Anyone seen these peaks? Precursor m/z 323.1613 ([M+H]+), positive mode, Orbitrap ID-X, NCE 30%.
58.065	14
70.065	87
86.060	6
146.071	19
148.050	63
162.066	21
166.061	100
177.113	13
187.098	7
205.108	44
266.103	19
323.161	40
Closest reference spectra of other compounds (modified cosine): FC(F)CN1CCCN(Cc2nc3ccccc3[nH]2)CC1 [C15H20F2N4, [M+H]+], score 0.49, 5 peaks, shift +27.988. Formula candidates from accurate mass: C17H18N6O (-0.6 ppm), C17H26N2S2 (+0.9 ppm), C14H24F2N2O2S (+4.2 ppm); 20 CHNOPSFCl formulas within 5 ppm. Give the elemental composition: C17H18N6O. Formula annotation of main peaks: 266.103 C14H12N5O+; 177.113 C9H13N4+; 146.071 C8H8N3+; 70.065 C4H8N+; 58.065 C3H8N+. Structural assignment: CN1CCN(c2ncncc2-c2nc(-c3ccccc3)no2)CC1.
